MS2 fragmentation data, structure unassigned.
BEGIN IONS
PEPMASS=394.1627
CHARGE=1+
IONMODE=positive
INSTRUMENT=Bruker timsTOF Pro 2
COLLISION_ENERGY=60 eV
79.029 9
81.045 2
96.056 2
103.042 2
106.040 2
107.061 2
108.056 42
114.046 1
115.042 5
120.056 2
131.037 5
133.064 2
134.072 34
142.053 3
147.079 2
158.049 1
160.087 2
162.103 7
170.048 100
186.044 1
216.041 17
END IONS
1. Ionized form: [M+H]+
2. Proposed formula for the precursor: C19H20N7O3+
3. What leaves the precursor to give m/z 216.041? C9H14N4
4. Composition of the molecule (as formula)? C19H19N7O3
5. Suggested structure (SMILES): O=C(NC1CCN(c2ncccn2)CC1)c1cnn(-c2ccc([N+](=O)[O-])cc2)c1
